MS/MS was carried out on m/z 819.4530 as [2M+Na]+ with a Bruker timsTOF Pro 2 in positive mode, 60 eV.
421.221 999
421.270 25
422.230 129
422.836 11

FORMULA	C22H30N4O3
FRAGMENTS	421.221 C22H30N4NaO3+
